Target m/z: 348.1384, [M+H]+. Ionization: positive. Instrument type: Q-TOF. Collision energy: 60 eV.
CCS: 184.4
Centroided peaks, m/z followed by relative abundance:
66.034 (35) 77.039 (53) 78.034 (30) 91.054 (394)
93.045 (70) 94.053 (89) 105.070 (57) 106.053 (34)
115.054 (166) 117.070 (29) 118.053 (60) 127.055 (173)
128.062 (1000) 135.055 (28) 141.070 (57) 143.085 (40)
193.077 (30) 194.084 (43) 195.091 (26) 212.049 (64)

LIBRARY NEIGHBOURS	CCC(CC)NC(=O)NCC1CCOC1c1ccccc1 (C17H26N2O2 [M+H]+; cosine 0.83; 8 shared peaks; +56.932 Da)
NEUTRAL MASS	347.1304
CANDIDATE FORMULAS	C13H24ClF2NO5 (0.0 ppm), C17H21N3O3S (+2.2 ppm), C14H17N7O4 (-8.9 ppm), C14H23Cl2N5O (+9.1 ppm); 72 CHNOPSFCl formulas within 10 ppm
FORMULA	C17H21N3O3S
FRAGMENTS	128.062 C10H8+, 127.055 C10H7+, 115.054 C9H7+, 94.053 C5H6N2+, 91.054 C7H7+
DIAGNOSTIC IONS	77.039 = phenyl
RDBE	9
GROUPS	alcohol, sulfonamide, benzene ring, pyridine
SMILES	CNS(=O)(=O)c1ccc(NCC2(c3ccccc3)CC(O)C2)nc1
NAME	N-methyl-6-({[(1s,3s)-3-hydroxy-1-phenylcyclobutyl]methyl}amino)pyridine-3-sulfonamide
